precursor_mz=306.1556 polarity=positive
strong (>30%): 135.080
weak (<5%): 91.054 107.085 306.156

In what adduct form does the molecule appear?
[M+H]+
Candidate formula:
C14H19N5O3
Molecular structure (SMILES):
CCOc1ccccc1CNCCNC(=O)c1nonc1N
Name:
4-amino-N-{2-[(2-ethoxybenzyl)amino]ethyl}-1,2,5-oxadiazole-3-carboxamide
Instrument:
Orbitrap ID-X
Which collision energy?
NCE 20%
